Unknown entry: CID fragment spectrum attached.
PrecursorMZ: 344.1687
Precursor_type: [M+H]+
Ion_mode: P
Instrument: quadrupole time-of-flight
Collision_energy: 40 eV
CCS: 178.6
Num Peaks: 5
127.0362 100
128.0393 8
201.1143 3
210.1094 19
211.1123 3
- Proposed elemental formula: C18H19F2N5
- Molecular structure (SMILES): C1CC(Nc2ncnn3cccc23)CCN1Cc1ccc(F)c(F)c1
- Which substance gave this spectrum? 1-[(3,4-difluorophenyl)methyl]-N-{pyrrolo[2,1-f][1,2,4]triazin-4-yl}piperidin-4-amine
